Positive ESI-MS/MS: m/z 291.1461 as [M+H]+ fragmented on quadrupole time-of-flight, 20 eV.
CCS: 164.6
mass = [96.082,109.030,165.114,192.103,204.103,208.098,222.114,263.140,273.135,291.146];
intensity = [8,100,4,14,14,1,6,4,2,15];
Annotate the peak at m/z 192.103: C11H14NO2+
From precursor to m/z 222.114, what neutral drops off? C2H3N3
Q: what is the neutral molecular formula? C14H18N4O3
2D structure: Cc1cc(C(=O)N2CCCC(O)(Cn3ccnn3)C2)co1
